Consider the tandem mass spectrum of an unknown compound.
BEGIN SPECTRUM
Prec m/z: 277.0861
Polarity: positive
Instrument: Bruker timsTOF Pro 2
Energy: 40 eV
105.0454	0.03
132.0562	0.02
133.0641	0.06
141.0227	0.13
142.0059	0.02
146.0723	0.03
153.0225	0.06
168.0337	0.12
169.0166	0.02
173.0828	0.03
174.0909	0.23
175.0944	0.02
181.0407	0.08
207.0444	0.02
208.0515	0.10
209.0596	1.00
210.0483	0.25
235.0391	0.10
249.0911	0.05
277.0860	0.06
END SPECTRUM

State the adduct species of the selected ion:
[M+H]+
NEUTRAL_LOSSES:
CO (carbon monoxide) to 249.0911
Proposed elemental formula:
C13H13ClN4O
Groups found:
amide; benzene ring; aryl chloride
Give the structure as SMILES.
Cc1nc(-c2ccc(NC(=O)C3CC3)cc2Cl)n[nH]1
